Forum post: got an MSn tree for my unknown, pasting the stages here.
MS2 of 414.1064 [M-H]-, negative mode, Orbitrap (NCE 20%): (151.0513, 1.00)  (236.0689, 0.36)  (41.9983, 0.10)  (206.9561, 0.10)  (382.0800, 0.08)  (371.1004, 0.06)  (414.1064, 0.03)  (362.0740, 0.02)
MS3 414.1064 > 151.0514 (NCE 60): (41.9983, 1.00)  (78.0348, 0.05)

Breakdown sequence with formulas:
C21H15F3N3O3- -(C14H8F3NO)-> C7H7N2O2-
1. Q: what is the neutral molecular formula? C21H16F3N3O3
2. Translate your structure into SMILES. COc1ccncc1C(=O)NC(=O)Nc1ccc(-c2ccccc2)c(C(F)(F)F)c1
3. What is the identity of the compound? S1P1 Agonist III
